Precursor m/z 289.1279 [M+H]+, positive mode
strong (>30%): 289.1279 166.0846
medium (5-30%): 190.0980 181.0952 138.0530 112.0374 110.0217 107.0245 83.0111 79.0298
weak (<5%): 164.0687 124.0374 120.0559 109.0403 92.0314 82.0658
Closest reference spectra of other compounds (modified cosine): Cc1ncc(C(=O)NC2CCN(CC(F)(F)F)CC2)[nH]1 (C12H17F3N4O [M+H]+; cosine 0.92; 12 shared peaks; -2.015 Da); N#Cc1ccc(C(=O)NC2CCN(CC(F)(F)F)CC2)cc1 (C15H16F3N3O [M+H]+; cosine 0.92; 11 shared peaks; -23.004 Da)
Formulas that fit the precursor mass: C12H15F3N4O (+2.9 ppm), C14H21FO3S (+3.7 ppm), C8H22Cl2N6O (-9.0 ppm), C7H18F2N6O2S (+9.1 ppm); 31 CHNOPSFCl formulas within 10 ppm
Give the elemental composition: C12H15F3N4O
Give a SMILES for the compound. O=C(NC1CCCN(CC(F)(F)F)C1)c1cncnc1
Which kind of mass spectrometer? Bruker timsTOF Pro 2
Which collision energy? 20/40/60 eV combined
CCS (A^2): 166.6
